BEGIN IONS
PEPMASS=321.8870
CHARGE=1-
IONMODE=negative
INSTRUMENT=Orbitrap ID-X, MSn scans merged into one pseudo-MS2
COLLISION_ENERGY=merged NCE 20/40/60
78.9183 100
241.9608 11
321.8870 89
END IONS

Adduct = [M-H]-
Formula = C12H7Br2N
Class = Benzenoids > Benzene and substituted derivatives
Np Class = Alkaloids / Tryptophan alkaloids
Groups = benzene ring; indole; aryl bromide
Smiles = Brc1ccc2[nH]c3ccc(Br)cc3c2c1
Name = 3,6-Dibromocarbazole
Reported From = Kyrtuthrix maculans
